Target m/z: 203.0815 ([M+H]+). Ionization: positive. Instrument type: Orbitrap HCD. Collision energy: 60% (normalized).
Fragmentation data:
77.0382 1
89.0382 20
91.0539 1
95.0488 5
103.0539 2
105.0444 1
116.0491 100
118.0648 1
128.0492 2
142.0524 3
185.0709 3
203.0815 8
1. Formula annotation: C11H10N2O2
2. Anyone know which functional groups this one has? carboxylic acid; benzene ring; pyrazole
3. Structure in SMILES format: Cn1nc(C(=O)O)cc1-c1ccccc1
